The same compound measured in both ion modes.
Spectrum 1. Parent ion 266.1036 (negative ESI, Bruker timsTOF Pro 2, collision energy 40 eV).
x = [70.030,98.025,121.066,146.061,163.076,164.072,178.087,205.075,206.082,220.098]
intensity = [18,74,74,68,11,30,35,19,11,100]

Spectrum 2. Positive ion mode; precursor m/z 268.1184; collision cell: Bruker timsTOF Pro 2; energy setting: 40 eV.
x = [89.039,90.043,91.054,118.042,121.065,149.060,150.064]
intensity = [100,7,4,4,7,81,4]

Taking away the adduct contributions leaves 267.1109 from 266.1036 as [M-H]-; 267.1111 from 268.1184 as [M+H]+.
What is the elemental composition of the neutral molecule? C13H17NO5
Note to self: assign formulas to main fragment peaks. from the [M+H]+ precursor, 149.060 C9H9O2+, 121.065 C8H9O+, 118.042 C8H6O+, 91.054 C7H7+, 89.039 C7H5+
Compound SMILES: COCc1ccc(C(=O)NCC(C)(O)C(=O)O)cc1
